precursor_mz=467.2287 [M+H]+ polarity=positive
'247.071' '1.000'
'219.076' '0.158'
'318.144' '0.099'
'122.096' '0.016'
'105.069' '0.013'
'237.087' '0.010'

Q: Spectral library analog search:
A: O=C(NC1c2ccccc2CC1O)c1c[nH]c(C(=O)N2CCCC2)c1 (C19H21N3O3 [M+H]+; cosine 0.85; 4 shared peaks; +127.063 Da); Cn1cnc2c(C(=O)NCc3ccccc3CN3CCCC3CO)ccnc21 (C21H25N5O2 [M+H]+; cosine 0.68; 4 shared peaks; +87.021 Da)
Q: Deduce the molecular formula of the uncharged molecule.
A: C25H30N4O5
Q: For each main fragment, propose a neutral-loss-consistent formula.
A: 318.144 C16H20N3O4+; 247.071 C12H11N2O4+; 219.076 C11H11N2O3+
Q: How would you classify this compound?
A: Organic acids and derivatives > Carboxylic acids and derivatives > Amino acids, peptides, and analogues
Q: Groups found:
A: amide, methoxy, benzene ring, pyrimidine
Q: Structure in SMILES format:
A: COc1cc2ncn(CC(=O)NC(C(=O)NCCc3ccccc3)C(C)C)c(=O)c2cc1OC
Q: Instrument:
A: Orbitrap ID-X
Q: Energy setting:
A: NCE 30
